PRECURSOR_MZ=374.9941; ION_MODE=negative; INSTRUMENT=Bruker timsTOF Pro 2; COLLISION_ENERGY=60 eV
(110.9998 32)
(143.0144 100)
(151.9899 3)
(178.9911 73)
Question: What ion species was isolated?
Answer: [M-H]-
Question: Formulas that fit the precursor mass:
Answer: C16H10ClN2O5P (-0.6 ppm), C17H10Cl2N2O4 (-1.0 ppm), C15H15Cl2O5P (-5.4 ppm), C10H12ClF3N4O2S2 (-7.6 ppm), C12H16Cl2FO6P (-8.5 ppm); 194 CHNOPSFCl formulas within 10 ppm
Question: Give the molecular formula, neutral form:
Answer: C17H10Cl2N2O4
Question: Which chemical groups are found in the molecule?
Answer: amide, benzene ring, aryl chloride
Question: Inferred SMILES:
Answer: NC(=O)c1ccc(Cl)c(NC(=O)c2cc(=O)c3cc(Cl)ccc3o2)c1
Question: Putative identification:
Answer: N-(5-carbamoyl-2-chlorophenyl)-6-chloro-4-oxo-4H-chromene-2-carboxamide
